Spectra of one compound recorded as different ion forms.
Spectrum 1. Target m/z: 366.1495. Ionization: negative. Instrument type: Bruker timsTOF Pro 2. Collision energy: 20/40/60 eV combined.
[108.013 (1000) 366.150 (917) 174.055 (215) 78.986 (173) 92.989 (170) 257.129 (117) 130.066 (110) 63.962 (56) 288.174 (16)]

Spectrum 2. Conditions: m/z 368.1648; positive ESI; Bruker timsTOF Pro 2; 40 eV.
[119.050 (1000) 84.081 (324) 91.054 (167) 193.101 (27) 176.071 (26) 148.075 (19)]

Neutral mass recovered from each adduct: 367.1568 from 366.1495 as [M-H]-; 367.1575 from 368.1648 as [M+H]+.
Q: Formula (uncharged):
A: C17H25N3O4S
Q: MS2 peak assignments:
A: from the [M+H]+ precursor, 119.050 C8H7O+, 91.054 C7H7+, 84.081 C5H10N+
Q: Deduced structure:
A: Cc1ccc(C(=O)NCC(=O)N2CCC(N(C)S(C)(=O)=O)CC2)cc1
